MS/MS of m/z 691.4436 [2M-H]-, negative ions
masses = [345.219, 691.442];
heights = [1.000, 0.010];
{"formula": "C20H30N2O3", "instrument": "Bruker timsTOF Pro 2", "collision_energy": "20 eV", "ccs": "265.1"}
